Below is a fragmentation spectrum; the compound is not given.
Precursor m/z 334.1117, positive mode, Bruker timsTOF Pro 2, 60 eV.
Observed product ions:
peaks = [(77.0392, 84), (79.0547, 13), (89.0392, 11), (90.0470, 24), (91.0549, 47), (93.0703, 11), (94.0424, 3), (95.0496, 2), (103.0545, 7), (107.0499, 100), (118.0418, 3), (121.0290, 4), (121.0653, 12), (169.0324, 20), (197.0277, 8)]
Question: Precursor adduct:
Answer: [M+H]+
Question: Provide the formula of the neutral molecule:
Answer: C17H19NO4S
Question: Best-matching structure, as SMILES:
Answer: Cc1ccc(S(C)(=O)=O)cc1C(=O)N1CCCc2occc2C1
Question: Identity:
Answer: 5-(5-methanesulfonyl-2-methylbenzoyl)-4H,5H,6H,7H,8H-furo[3,2-c]azepine
